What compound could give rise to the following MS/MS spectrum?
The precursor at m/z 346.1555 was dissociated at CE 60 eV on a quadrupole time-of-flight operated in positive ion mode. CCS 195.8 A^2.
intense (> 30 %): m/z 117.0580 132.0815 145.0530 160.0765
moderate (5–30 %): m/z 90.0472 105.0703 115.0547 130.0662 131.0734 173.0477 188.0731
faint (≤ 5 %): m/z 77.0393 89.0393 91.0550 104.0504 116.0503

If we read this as [M+H]+, the neutral should be 346.1555 - 1.0073 = 345.1482 Da.
Formula: C21H19N3O2, +1.4 ppm, RDBE 14 (one of 59 candidates at 10 ppm).
Interpretation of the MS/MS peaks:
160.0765 C10H10NO+, loss of C11H10N2O
145.0530 C9H7NO+, loss of C12H13N2O
132.0815 C9H10N+, loss of C12H10N2O2
131.0734 C9H9N+, loss of C12H11N2O2
130.0662 C9H8N+, loss of C12H12N2O2
117.0580 C8H7N+, loss of C13H13N2O2
115.0547 C9H7+, loss of C12H13N3O2
Bond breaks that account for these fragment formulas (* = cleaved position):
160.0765 *c1ccc2c(c1)NC(=O)C2(C)C
132.0815 *NC1(c2cccc(*)c2)CC1
131.0734 *NC1(c2cccc(*)c2)CC1
130.0662 *NC1(c2cccc(*)c2)CC1
Assigned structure CC1(C)C(=O)Nc2cc(C(=O)NC3(c4cccc(C#N)c4)CC3)ccc21; molecular formula C21H19N3O2.
